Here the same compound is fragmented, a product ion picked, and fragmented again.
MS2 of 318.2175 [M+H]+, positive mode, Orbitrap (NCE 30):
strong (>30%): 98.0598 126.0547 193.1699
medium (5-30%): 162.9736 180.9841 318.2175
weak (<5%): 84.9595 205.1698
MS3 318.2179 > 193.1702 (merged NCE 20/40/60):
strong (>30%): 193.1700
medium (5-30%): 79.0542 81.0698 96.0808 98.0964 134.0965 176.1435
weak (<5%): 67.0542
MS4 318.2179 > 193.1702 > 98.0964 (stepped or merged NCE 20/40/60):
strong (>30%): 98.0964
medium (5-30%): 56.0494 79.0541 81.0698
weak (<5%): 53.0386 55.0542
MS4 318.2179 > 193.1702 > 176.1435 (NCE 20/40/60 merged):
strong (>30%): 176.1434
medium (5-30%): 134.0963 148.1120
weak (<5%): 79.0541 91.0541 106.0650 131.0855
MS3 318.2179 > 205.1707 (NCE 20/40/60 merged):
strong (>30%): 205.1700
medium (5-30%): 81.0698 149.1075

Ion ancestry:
C18H28N3O2+ -(C6H7NO2)-> C12H21N2+ -(C6H9N)-> C6H12N+
C18H28N3O2+ -(C6H7NO2)-> C12H21N2+ -(H3N)-> C12H18N+
C18H28N3O2+ -(C5H7NO2)-> C13H21N2+
{"formula": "C18H27N3O2", "smiles": "O=C1CCCN1CC(=O)N1N=C2CCCCC2C12CCCCC2"}
